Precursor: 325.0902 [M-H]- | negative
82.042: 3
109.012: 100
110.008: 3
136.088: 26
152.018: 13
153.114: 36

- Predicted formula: C14H19ClN4OS
- Index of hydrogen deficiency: 7
- Compound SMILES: Cc1nnc(C(NC(=O)CCc2ccc(Cl)s2)C(C)C)[nH]1
- Instrument: Bruker timsTOF Pro 2
- CE: 40 eV
- CCS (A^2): 180.8
